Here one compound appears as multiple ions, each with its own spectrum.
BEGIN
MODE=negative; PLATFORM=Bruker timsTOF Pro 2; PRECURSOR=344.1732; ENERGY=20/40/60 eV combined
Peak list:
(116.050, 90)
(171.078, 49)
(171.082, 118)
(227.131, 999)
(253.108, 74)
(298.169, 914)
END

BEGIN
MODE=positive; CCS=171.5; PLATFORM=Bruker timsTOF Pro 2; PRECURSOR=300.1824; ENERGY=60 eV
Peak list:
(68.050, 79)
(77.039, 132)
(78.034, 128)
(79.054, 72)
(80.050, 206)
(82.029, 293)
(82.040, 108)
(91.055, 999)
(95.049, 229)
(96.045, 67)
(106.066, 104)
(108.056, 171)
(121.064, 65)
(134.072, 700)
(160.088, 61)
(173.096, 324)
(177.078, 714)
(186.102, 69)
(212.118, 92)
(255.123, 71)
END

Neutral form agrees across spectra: 299.1750 from 344.1732 as [M+HCOO]-; 299.1751 from 300.1824 as [M+H]+.
{"formula": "C16H21N5O", "fragments": "from the [M+HCOO]- precursor, 298.169 C16H20N5O-, 253.108 C14H13N4O-, 227.131 C13H15N4-", "smiles": "CCNC(=O)NC1CCc2nnc(Cc3ccccc3)n2C1"}
